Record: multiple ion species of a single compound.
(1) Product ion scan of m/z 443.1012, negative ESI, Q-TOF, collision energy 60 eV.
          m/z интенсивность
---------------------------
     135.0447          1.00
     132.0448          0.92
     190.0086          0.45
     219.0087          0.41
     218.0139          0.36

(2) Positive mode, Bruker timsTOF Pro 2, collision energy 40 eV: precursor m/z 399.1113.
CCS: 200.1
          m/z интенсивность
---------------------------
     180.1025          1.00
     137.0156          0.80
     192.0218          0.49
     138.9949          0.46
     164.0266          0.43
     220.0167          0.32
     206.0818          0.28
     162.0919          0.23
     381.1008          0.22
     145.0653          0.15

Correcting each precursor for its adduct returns 398.1030 from 443.1012 as [M+HCOO]-, 398.1040 from 399.1113 as [M+H]+.
{"formula": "C21H19ClN2O4", "fragments": "from the [M+HCOO]- precursor, 135.0447 C8H7O2-; 132.0448 C8H6NO-", "smiles": "O=C(Cc1coc(-c2ccc(Cl)cc2)n1)N1CCOC(c2cccc(O)c2)C1", "name": "2-[2-(4-chlorophenyl)-1,3-oxazol-4-yl]-1-[2-(3-hydroxyphenyl)morpholin-4-yl]ethan-1-one"}
